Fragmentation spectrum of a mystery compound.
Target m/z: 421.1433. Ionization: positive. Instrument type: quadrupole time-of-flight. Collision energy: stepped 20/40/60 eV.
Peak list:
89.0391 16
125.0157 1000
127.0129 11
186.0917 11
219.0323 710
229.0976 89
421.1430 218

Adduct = [M+H]+
Formula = C23H21ClN4O2
Smiles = O=C(c1cnn(Cc2ccccc2Cl)c1)N1CCC(c2nc3ccccc3o2)CC1
